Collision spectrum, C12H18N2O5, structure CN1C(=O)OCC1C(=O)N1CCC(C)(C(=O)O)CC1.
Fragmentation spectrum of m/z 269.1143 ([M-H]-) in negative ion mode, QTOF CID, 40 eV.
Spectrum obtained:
108.0456 4 C6H6NO-
109.0399 2 C5H5N2O-
140.1079 13 C8H14NO-
142.0871 3 C7H12NO2-
179.1164 3
180.0905 100 C9H12N2O2-
181.1341 9 C10H17N2O-
CCS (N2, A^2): 165.1
